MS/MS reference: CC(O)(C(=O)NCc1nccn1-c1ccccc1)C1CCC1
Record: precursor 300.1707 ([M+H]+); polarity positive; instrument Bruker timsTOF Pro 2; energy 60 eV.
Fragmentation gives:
MZ|Height
157.076|999
156.069|803
130.066|683
117.057|168
116.050|195
104.052|181
103.055|480
77.039|210
CCS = 172.8
